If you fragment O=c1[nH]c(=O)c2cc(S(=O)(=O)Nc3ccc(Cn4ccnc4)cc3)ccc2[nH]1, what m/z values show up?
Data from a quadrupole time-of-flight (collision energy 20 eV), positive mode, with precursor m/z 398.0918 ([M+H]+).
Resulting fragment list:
> 30 %:
330.0550
5–30 %:
69.0455 / 398.0918
Collision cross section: 187.6
